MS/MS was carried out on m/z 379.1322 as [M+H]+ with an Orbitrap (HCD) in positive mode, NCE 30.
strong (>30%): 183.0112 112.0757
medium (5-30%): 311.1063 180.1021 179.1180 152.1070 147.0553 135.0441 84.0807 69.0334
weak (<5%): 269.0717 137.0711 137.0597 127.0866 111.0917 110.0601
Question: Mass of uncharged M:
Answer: 378.1249
Question: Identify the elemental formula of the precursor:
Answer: C18H23N2O5S+
Question: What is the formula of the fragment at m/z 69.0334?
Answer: C4H5O+
Question: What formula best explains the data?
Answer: C18H22N2O5S
Question: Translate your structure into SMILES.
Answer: O=C(NS(=O)(=O)c1ccc2c(c1)CCO2)C1CCN(C(=O)C2CC2)CC1
